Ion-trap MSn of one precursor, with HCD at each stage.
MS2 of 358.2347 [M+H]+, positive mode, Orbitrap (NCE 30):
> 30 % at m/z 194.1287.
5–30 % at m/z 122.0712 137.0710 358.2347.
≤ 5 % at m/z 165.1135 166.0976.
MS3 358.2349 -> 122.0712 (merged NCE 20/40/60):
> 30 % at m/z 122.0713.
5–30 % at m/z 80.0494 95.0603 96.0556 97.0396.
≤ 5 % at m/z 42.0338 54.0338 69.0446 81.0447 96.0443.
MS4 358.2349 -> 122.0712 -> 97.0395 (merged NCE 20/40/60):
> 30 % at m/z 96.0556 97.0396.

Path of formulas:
C18H28N7O+ -(C12H20N4O)-> C6H8N3+
{"formula": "C18H27N7O", "smiles": "CCn1nc(C)cc1C(=O)NCCCN1CCN(c2ncccn2)CC1"}
